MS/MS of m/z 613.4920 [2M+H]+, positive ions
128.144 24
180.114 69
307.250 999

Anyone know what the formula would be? C17H30N4O. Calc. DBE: 5. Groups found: urea, pyrazole. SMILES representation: Cc1c(NC(=O)N2CCCC(C)(C)CC2)cnn1CC(C)C. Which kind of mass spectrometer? Bruker timsTOF Pro 2. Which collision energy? 40 eV. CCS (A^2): 262.0.
